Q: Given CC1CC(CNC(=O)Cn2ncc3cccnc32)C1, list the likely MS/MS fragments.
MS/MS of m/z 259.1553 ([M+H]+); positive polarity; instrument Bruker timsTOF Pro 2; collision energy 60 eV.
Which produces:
132.056 89
120.055 11
105.045 87
104.050 12
103.029 49
92.050 5
78.034 100
77.039 14
76.018 18
Collision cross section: 164.0
